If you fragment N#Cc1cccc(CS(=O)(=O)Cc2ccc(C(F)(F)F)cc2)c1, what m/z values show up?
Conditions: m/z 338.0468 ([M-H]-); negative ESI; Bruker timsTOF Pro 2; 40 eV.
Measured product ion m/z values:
{90.0363, 0.05}
{102.0350, 0.91}
{115.0429, 0.28}
{128.0501, 0.05}
{131.0384, 0.12}
{138.0296, 0.19}
{145.0270, 0.50}
{158.0349, 1.00}
{179.0042, 0.16}
{214.0660, 0.85}
{221.9985, 0.16}
{222.0123, 0.04}
{232.0587, 0.08}
{234.0728, 0.54}
{239.0566, 0.03}
{252.0629, 0.31}
{253.0720, 0.27}
{254.0790, 0.28}
{272.0685, 0.16}
{274.0856, 0.15}
CCS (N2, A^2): 169.8
